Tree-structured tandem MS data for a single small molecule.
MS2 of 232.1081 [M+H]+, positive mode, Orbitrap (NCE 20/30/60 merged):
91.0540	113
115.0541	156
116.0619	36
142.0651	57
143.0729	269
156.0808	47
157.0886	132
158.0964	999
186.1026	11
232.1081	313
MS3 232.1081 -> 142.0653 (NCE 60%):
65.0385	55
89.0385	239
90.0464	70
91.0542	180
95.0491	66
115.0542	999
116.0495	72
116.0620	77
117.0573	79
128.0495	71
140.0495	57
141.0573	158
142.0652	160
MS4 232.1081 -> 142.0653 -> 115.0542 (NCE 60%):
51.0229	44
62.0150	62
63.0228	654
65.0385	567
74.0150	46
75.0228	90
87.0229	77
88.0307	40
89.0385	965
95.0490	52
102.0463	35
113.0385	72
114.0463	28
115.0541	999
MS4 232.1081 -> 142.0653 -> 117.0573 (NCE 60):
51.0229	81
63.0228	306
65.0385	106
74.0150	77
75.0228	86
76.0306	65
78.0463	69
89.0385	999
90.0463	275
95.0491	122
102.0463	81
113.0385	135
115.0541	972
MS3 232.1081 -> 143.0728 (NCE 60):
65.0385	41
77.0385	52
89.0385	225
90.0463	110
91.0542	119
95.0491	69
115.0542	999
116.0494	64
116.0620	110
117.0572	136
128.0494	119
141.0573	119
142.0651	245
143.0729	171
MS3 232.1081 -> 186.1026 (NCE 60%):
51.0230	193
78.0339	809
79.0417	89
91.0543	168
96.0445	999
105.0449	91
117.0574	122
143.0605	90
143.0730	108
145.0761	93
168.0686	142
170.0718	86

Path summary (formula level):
C12H14N3O2+ -(CH2O2)-> C11H12N3+
What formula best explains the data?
C12H13N3O2
Give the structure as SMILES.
Cc1ccc(-n2nnc(CC(=O)O)c2C)cc1
